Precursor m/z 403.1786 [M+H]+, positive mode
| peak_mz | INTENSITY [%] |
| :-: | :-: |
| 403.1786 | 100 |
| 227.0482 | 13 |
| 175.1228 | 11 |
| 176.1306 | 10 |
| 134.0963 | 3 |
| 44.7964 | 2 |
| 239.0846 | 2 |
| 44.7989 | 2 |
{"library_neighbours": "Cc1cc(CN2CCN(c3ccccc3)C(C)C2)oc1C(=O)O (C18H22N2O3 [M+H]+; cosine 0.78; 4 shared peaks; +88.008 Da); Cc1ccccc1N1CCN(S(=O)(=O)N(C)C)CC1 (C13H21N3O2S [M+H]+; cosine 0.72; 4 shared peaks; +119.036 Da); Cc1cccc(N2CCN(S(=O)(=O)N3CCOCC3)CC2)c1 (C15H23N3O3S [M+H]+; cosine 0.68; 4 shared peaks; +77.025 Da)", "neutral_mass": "402.1726", "formula": "C20H26N4O3S", "fragments": "227.0482 C9H11N2O3S+; 176.1306 C11H16N2+; 175.1228 C11H15N2+", "smiles": "c1cccc(N2CCN(S(=O)(=O)c3cc4n(c3)CCCN(C)C4=O)CC2)c1C", "name": "2-METHYL-8-{[4-(2-METHYLPHENYL)PIPERAZIN-1-YL]SULFONYL}-1H,2H,3H,4H,5H-PYRROLO[1,2-A][1,4]DIAZEPIN-1-ONE", "instrument": "Orbitrap ID-X", "collision_energy": "20% (normalized)"}
